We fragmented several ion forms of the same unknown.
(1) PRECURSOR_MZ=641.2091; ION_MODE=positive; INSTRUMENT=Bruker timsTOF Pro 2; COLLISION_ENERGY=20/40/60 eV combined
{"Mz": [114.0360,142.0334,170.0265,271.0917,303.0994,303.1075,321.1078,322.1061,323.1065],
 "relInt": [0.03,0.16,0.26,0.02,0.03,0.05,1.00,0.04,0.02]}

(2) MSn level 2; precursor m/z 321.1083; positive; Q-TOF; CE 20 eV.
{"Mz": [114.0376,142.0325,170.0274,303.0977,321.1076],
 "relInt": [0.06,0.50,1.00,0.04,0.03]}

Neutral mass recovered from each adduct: 320.1009 from 641.2091 as [2M+H]+; 320.1010 from 321.1083 as [M+H]+.
FORMULA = C13H18F2N2O3S
FRAGMENTS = from the [2M+H]+ precursor, 321.1078 C13H19F2N2O3S+, 170.0265 C7H8NO2S+
SMILES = Cc1sc(=O)n(CC(=O)NC2CCCC(F)(F)C2O)c1C
